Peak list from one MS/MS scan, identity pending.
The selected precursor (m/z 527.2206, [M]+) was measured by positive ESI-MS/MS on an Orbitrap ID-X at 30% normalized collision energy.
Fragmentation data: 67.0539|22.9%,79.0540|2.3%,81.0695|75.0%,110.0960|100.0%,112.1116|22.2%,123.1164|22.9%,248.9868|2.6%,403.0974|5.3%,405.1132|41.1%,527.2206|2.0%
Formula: C30H37Cl2N2O2+
Class: Organoheterocyclic compounds > Benzopyrans > 1-benzopyrans
Groups: amide; quaternary ammonium; benzene ring; piperidine; aryl chloride
Smiles: CC[N+]1(CC2=CCCCCCC2)CCC(NC(=O)C2c3cc(Cl)ccc3Oc3ccc(Cl)cc32)CC1
